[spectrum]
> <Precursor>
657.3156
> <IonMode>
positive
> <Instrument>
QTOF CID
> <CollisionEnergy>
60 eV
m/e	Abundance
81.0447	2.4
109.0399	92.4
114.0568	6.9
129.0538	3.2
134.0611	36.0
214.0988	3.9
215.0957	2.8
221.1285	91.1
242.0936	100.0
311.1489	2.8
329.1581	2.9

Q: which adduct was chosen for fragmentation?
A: [2M+H]+
Q: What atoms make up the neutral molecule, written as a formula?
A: C17H20N4O3
Q: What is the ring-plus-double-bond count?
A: 10
Q: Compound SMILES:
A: Cc1nc(C(=O)Nc2ccc(C)c(C(=O)N3CCOCC3)c2)c[nH]1
Q: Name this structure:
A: 2-methyl-N-[4-methyl-3-(morpholine-4-carbonyl)phenyl]-1H-imidazole-4-carboxamide
